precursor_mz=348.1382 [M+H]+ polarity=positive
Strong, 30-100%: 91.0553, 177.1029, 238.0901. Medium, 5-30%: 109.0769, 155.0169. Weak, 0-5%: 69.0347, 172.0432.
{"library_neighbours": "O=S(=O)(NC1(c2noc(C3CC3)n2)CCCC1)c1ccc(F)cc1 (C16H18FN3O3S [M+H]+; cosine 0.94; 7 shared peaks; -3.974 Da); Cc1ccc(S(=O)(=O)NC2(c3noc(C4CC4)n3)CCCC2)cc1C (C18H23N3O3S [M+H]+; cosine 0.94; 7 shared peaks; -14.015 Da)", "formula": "C17H21N3O3S", "fragments": "238.0901 C12H16NO2S+; 177.1029 C10H13N2O+; 155.0169 C7H7O2S+; 109.0769 C6H9N2+; 91.0553 C7H7+", "smiles": "Cc1ccc(S(=O)(=O)NC2(c3noc(C4CC4)n3)CCCC2)cc1", "instrument": "Bruker timsTOF Pro 2", "collision_energy": "20/40/60 eV combined", "ccs": "263.9"}
